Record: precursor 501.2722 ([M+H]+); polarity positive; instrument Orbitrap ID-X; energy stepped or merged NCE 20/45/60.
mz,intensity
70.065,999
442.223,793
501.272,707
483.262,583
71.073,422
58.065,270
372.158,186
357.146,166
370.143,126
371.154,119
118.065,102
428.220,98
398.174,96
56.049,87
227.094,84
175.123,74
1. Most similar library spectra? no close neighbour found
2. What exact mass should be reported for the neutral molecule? 500.2648
3. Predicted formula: C27H32N8O2
4. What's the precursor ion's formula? C27H33N8O2+
5. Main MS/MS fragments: 483.262 C27H31N8O+, 372.158 C20H18N7O+, 370.143 C20H16N7O+, 357.146 C20H17N6O+, 118.065 C8H8N+, 71.073 C4H9N+, 70.065 C4H8N+, 58.065 C3H8N+
6. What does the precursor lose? H2O (water) to 483.262
7. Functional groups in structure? alcohol, tertiary amine, aniline nitrogen, benzene ring, pyridine, piperazine, pyrazole
8. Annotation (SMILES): C=CCn1c(=O)c2cnc(Nc3ccc(N4CCN(C)CC4)cc3)nc2n1-c1cccc(C(C)(C)O)n1
